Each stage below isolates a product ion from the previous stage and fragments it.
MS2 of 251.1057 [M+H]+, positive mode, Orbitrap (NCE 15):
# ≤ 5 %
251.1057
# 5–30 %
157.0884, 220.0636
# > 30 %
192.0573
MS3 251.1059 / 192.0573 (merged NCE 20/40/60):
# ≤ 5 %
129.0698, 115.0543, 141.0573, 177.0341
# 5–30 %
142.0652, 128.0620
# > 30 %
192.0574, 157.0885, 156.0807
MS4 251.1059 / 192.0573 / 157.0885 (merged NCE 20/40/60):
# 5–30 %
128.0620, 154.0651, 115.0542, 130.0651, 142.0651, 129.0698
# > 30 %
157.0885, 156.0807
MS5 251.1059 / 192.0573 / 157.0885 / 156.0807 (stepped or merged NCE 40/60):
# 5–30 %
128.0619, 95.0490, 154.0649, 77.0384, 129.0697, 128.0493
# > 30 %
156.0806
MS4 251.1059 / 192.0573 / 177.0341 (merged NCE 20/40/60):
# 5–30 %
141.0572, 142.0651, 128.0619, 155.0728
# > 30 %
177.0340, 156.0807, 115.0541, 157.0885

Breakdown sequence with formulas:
C12H16ClN4+, minus CH5N3 gives C11H11ClN+, minus Cl gives C11H11N+, minus H gives C11H10N+
C12H16ClN4+, minus CH5N3 gives C11H11ClN+, minus CH3 gives C10H8ClN+
Formula: C12H15ClN4
Smiles: CNC(C)c1cn(-c2ccc(Cl)cc2C)nn1
